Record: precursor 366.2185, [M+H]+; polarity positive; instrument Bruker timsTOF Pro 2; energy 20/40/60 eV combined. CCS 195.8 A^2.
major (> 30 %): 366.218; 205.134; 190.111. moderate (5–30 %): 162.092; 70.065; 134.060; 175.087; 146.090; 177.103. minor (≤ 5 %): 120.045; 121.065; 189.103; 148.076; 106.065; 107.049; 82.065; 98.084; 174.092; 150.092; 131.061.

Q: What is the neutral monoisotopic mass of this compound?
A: 365.2103
Q: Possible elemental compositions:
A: C22H27N3O2 (+2.5 ppm), C17H28ClN7 (+4.8 ppm), C17H33FNO4P (-5.2 ppm), C18H23N9 (+9.8 ppm); 34 CHNOPSFCl formulas within 10 ppm
Q: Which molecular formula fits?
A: C22H27N3O2
Q: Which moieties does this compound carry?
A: amide, methoxy, tertiary amine, aniline nitrogen, benzene ring, piperazine
Q: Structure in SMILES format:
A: c1cccc2c1CN(C(=O)CN1CCN(c3ccccc3OC)CC1)CC2
